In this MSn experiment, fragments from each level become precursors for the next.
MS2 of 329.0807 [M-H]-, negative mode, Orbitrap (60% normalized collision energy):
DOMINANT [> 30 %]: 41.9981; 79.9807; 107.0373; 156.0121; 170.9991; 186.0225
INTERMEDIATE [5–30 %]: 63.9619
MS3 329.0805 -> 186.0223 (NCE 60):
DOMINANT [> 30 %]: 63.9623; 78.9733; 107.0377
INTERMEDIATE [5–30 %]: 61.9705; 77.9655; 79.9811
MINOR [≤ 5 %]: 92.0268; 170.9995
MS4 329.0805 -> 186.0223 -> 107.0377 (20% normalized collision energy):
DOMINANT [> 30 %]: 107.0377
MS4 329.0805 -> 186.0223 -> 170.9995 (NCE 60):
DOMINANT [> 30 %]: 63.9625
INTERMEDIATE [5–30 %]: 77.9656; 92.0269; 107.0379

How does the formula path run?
C13H17N2O6S- -(C6H9NO3)-> C7H8NO3S- -(CH3O2S)-> C6H5NO-
C13H17N2O6S- -(C6H9NO3)-> C7H8NO3S- -(CH3)-> C6H5NO3S-
Elemental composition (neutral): C13H18N2O6S. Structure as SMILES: COc1ccc(S(=O)(=O)NC(C)(C)CC(=O)O)cc1C(N)=O. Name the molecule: 3-(3-carbamoyl-4-methoxybenzenesulfonamido)-3-methylbutanoic acid.
